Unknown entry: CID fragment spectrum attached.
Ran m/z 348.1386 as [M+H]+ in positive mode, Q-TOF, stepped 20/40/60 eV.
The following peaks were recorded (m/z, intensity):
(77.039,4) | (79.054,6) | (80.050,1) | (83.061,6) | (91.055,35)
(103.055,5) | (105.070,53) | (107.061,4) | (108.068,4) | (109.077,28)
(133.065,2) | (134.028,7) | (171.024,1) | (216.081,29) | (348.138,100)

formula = C17H21N3O3S
smiles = Cn1cc(C2CS(=O)(=O)CCN2C(=O)CCc2ccccc2)cn1
